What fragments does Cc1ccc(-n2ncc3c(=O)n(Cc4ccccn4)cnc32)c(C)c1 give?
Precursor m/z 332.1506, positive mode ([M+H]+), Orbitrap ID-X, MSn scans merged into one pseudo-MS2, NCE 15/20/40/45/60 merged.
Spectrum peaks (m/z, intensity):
> 30 %: m/z 110.060,332.150 [C19H18N5O+]
5–30 %: m/z 65.038,92.049 [C6H6N+]
≤ 5 %: m/z 214.097,224.082 [C13H10N3O+]
